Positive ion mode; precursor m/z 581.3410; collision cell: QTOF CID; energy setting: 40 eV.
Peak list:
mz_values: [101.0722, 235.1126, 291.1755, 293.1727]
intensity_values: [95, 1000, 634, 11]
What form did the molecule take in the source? [2M+H]+. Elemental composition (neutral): C13H26N2O3S. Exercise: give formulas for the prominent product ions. 101.0722 C4H9N2O+. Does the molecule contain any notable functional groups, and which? lactam, sulfonamide. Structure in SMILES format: CC(C)(C)CS(=O)(=O)NC1CC(=O)N(C(C)(C)C)C1.
